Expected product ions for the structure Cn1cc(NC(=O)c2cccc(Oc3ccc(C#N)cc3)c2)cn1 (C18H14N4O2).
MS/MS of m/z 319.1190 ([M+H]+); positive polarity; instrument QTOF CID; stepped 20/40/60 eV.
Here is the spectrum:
96.0557 (37) "C4H6N3+" / 115.0549 (46) / 139.0546 (210) "C11H7+" / 140.0499 (450) / 166.0658 (783) "C12H8N+" / 167.0483 (23) "C12H7O+" / 193.0527 (43) / 194.0604 (159) "C13H8NO+" / 196.0745 (24) "C13H10NO+" / 222.0556 (526) "C14H8NO2+" / 319.1195 (1000) "C18H15N4O2+"
CCS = 191.5
